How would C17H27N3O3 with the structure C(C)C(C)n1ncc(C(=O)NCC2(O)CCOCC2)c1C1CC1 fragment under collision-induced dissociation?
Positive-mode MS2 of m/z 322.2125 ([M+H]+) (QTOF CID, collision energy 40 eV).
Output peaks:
135.0559[100] "C7H7N2O+"; 107.0607[71] "C6H7N2+"; 191.1186[27] "C11H15N2O+"; 80.0497[19] "C5H6N+"; 163.1232[4] "C10H15N2+"; 108.0446[2] "C6H6NO+"
Ion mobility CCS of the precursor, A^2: 180.5
